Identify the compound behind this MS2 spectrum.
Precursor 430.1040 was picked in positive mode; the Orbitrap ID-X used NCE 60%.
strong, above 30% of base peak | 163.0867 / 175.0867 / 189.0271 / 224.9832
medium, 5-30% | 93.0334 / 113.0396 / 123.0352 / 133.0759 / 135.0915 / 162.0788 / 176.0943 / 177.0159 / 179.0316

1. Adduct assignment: [M+H]+
2. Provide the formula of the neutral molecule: C18H18F3N3O4S
3. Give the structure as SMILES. Cc1nn(CCNS(=O)(=O)c2ccc(OC(F)(F)F)cc2)c(C)c1-c1ccco1
